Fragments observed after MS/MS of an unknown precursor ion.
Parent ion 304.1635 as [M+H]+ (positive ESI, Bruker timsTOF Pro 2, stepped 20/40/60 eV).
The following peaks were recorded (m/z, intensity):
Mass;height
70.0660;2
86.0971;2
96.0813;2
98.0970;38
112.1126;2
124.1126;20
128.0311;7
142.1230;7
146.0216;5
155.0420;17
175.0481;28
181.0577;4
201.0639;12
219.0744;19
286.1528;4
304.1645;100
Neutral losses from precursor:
C5H11N (piperidine) to 219.0744
What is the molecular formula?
C14H20F3N3O
Connectivity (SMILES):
OC(CNc1cccc(C(F)(F)F)n1)CN1CCCCC1
